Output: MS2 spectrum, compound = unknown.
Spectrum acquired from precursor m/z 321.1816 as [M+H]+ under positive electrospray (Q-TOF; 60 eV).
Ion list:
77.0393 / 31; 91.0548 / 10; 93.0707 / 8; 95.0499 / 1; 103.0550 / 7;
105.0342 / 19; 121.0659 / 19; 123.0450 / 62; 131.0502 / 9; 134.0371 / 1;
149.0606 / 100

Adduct [M+H]+ -> M = 321.1816 - 1.0073 = 320.1743 Da
27 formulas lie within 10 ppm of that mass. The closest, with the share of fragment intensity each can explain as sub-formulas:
C17H24N2O4 +2.2 ppm, 100%
C10H21FN8O3 +7.1 ppm, 50%
C17H25ClN4 -7.7 ppm, 69%
C12H22F2N6O2 -9.1 ppm, 50%
Discriminating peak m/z 95.0499: C17H24N2O4 explains as C6H7O+; C17H25ClN4 has no candidate.
Preferred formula C17H24N2O4 -- +2.2 ppm, RDBE 7, strongest fragment support.
Interpretation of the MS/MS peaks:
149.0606 C9H9O2+, loss of C8H16N2O2
131.0502 C9H7O+, loss of C8H18N2O3
123.0450 C7H7O2+, loss of C10H18N2O2
121.0659 C8H9O+, loss of C9H16N2O3
105.0342 C7H5O+, loss of C10H20N2O3
91.0548 C7H7+, loss of C10H18N2O4; benzyl/tropylium
77.0393 C6H5+, loss of C11H20N2O4; phenyl
Candidate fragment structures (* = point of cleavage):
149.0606 *Cc1ccc2c(c1)OCCO2
Confirmed: O1CCOc2ccc(CN3CCCC(O)(CC(=O)NC)C3)cc21 (C17H24N2O4).
